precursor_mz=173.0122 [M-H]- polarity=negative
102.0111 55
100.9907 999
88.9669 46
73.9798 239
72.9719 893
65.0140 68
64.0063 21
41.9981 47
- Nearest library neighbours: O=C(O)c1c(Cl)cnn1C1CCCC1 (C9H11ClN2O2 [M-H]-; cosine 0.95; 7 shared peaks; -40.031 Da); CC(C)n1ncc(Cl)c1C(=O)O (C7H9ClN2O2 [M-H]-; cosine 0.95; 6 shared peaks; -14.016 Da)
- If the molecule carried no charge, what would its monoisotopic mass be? 174.0196
- Based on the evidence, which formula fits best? C6H7ClN2O2
- Assign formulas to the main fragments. 100.9907 C3H2ClN2-, 65.0140 C3HN2-
- SMILES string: CCn1ncc(Cl)c1C(=O)O
- Instrument: Orbitrap ID-X
- Collision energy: 60% (normalized)
